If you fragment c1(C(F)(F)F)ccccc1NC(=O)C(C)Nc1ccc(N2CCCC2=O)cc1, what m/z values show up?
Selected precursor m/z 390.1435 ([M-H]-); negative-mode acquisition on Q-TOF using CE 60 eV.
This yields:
strong (>30%): 120.025 [C7H3FN-] 140.032 [C7H4F2N-] 160.038 [C7H5F3N-]
medium (5-30%): 100.019 [C7H2N-] 214.048 [C10H7F3NO-]
weak (<5%): 175.087 [C10H11N2O-] 194.042 [C10H6F2NO-] 199.026 [C9H4F3NO-]
